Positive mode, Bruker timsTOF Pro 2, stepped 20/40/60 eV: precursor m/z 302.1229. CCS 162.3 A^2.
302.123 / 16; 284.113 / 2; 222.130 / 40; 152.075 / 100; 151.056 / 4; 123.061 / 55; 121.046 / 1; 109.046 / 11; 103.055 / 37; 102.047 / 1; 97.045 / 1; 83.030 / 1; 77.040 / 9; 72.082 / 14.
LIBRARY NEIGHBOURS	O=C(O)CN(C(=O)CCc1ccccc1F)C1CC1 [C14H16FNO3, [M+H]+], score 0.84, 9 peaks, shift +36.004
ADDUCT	[M+H]+
NEUTRAL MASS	301.1148
CANDIDATE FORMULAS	C14H18ClF2N3 (-0.4 ppm), C9H15F4N5O2 (-1.9 ppm), C14H20FNO3S (+2.8 ppm), C9H21ClFN5OS (+5.6 ppm), C8H21FN5O2PS (+6.2 ppm); 34 CHNOPSFCl formulas within 10 ppm
FORMULA	C14H20FNO3S
SMILES	CC(C)(CNC(=O)CCc1cccc(F)c1)S(C)(=O)=O
